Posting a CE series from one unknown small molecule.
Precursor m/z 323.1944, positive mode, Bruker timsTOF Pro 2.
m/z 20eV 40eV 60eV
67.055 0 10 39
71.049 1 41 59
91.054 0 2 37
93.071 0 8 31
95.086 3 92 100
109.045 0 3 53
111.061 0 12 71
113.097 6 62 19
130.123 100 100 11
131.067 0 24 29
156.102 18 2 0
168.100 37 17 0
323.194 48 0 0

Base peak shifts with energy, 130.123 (C7H16NO+) first, then 95.086 (C7H11+) at the top of the ramp.
ADDUCT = [M+H]+
FORMULA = C15H25F3N2O2
SMILES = O=C(NCCC1CCCCO1)NC1CCC(C(F)(F)F)CC1
